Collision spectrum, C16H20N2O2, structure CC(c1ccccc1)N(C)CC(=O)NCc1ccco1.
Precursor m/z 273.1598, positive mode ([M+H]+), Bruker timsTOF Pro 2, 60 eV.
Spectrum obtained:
INTENSE, over 30%: 105.0702 [C8H9+], 77.0393 [C6H5+], 103.0546 [C8H7+], 79.0548 [C6H7+], 81.0340 [C5H5O+]
Ion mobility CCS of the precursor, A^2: 164.8
